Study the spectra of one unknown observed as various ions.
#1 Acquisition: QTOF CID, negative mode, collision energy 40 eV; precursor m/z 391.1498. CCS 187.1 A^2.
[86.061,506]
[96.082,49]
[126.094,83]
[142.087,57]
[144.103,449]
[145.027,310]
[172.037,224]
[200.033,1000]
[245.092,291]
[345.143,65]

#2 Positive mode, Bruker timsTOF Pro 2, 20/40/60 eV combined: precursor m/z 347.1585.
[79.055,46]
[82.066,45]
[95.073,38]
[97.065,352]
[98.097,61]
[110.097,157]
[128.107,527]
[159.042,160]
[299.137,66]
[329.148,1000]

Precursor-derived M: 346.1516 from 391.1498 as [M+HCOO]-; 346.1512 from 347.1585 as [M+H]+.
Formula: C16H21F3N2O3
Fragments: from the [M+HCOO]- precursor, 245.092 C11H12F3N2O-, 200.033 C9H5F3NO-, 145.027 C7H4F3-, 144.103 C7H14NO2-, 86.061 C4H8NO-
Smiles: C(F)(F)(F)c1ccc(CNC(=O)N(C)CC2(O)CCOCC2)cc1
